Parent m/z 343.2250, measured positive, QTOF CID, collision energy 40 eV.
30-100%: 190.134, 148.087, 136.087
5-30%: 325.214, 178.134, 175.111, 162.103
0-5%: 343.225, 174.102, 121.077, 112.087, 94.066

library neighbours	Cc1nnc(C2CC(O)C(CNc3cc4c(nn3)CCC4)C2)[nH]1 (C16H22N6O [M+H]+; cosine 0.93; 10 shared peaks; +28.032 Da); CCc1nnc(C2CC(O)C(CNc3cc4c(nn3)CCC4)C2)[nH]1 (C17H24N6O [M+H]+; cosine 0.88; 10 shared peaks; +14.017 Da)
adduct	[M+H]+
neutral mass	342.2168
formula	C18H26N6O
smiles	CC(C)c1nnc(C2CC(O)C(CNc3cc4c(nn3)CCC4)C2)[nH]1
